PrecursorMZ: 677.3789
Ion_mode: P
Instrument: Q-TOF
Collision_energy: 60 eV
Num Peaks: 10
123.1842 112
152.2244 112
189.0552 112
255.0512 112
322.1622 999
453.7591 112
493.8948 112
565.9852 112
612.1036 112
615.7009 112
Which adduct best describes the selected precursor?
[2M+H]+
Anyone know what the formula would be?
C18H22N6O
Best-matching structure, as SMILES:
Cn1c(-c2c[nH]c3ccccc23)nnc1N1CCCC(CC(N)=O)C1
